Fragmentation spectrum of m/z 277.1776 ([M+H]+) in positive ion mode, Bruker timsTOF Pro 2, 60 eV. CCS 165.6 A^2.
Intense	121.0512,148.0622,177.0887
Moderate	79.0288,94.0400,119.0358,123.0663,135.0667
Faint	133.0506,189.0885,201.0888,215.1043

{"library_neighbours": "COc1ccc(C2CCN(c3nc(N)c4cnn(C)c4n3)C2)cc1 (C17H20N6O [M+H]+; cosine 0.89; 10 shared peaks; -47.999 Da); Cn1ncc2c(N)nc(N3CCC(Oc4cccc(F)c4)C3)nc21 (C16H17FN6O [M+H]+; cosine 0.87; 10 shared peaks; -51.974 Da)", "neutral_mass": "276.1699", "candidate_formulas": "C15H23F3O (+0.8 ppm), C13H20N6O (+1.7 ppm), C18H22F2 (+4.9 ppm); 12 CHNOPSFCl formulas within 10 ppm", "formula": "C13H20N6O", "smiles": "COCC1(C)CCN(c2nc(N)nc3c2cnn3C)C1"}
